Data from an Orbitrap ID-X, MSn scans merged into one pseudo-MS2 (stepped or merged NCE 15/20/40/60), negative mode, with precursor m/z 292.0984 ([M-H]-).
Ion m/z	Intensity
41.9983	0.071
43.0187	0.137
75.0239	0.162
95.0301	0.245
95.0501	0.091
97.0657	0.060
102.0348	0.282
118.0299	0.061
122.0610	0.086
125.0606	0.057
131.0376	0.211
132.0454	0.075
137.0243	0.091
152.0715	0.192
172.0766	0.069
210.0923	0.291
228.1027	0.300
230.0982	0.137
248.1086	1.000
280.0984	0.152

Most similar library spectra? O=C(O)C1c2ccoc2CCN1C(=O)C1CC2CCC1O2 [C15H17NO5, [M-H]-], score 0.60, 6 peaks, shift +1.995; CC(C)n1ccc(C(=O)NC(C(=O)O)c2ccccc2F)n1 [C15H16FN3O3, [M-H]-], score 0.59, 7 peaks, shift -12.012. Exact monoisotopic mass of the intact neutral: 293.1063. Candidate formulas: C9H17FN5O3P (+1.3 ppm), C13H18F3NOS (-1.5 ppm), C15H16FNO4 (-2.3 ppm), C16H17F2NS (+2.4 ppm); 16 CHNOPSFCl formulas within 5 ppm. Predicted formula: C15H16FNO4. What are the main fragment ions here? 248.1086 C14H15FNO2-; 228.1027 C14H14NO2-; 210.0923 C14H12NO-; 102.0348 C7H4N-; 95.0301 C6H4F-. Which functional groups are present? carboxylic acid, amide, benzene ring, aryl fluoride. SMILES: O=C(O)C(NC(=O)C1CC2CCC1O2)c1ccccc1F.
